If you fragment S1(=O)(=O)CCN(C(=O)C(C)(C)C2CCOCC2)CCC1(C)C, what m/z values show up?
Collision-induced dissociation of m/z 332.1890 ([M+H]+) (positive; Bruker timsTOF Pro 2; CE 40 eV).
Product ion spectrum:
71.0501/3
81.0708/5
83.0497/4
83.0859/36
85.0653/5
97.1006/3
104.0154/3
109.1015/61
122.0278/26
127.1124/100
155.1075/2
178.0912/17
